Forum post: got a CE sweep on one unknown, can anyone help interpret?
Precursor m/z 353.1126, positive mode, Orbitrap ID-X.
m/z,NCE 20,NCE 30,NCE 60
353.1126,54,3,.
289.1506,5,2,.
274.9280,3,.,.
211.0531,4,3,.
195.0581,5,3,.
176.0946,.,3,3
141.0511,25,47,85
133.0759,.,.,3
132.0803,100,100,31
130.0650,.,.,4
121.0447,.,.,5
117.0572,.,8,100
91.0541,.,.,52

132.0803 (C9H10N+) dominates at low energy and 117.0572 (C8H7N+) at high energy.
Q: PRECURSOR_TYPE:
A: [M+H]+
Q: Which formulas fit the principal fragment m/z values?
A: 141.0511 C8H7F2+; 132.0803 C9H10N+; 117.0572 C8H7N+; 91.0541 C7H7+
Q: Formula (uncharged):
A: C17H18F2N2O2S
Q: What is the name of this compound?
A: 1-[4-(difluoromethyl)phenyl]-N-{[1-(pyridin-2-yl)cyclopropyl]methyl}methanesulfonamide
Q: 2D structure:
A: O=S(=O)(Cc1ccc(C(F)F)cc1)NCC1(c2ccccn2)CC1
